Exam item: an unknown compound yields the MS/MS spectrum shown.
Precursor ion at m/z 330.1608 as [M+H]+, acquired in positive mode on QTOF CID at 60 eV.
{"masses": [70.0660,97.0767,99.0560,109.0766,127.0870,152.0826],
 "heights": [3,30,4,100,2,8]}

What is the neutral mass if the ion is [M+H]+? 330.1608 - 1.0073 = 329.1535 Da.
Accurate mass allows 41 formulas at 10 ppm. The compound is C13H23N5O3S (+4.1 ppm, 5 rings plus double bonds).
Product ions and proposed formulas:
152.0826 C7H10N3O+, loss of C6H14N2O2S
109.0766 C6H9N2+, loss of C7H15N3O3S
99.0560 C4H7N2O+, loss of C9H17N3O2S
97.0767 C5H9N2+, loss of C8H15N3O3S
Q: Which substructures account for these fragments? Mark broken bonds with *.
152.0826 *C(=O)NCc1cnn(C)c1C
109.0766 *Cc1cnn(C)c1C
97.0767 *c1cnn(C)c1C
Confirmed: c1(CNC(=O)N2CCCN(S(C)(=O)=O)CC2)cnn(C)c1C (C13H23N5O3S).
